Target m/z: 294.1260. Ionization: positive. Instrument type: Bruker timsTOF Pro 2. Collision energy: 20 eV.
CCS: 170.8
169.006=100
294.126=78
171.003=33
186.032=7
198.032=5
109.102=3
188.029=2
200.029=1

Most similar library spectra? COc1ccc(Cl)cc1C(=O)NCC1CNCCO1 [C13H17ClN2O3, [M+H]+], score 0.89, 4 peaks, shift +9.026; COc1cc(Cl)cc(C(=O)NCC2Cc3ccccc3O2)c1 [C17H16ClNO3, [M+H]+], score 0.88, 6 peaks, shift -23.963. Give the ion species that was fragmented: [M+H-H2O]+. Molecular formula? C16H22ClNO3. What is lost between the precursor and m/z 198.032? C7H12. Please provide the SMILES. COc1cc(Cl)ccc1C(=O)NCC1(O)CCCCCC1.
